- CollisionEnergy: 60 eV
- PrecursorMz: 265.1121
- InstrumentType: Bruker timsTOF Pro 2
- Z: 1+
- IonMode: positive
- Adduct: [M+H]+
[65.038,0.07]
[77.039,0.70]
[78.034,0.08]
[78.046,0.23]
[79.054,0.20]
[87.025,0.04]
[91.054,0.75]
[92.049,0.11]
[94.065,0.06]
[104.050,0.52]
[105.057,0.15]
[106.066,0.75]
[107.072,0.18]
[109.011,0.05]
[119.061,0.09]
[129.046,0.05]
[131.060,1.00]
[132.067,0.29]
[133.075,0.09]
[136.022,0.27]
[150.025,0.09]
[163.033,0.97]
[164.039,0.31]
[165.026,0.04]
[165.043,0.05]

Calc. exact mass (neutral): 264.1045. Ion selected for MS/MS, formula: C12H17N4OS+. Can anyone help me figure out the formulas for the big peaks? 91.054 C7H7+, 87.025 C4H7S+, 79.054 C6H7+, 78.046 C6H6+, 77.039 C6H5+. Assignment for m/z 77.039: C6H5+. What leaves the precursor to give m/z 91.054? C5H10N4OS. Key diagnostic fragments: 77.039 = phenyl. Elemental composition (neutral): C12H16N4OS. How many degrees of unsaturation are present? 7. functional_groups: alcohol, thioether, benzene ring. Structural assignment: Cc1ccc(-n2nnnc2SCC(C)(C)O)cc1. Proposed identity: 2-methyl-1-{[1-(4-methylphenyl)-1H-1,2,3,4-tetrazol-5-yl]sulfanyl}propan-2-ol.
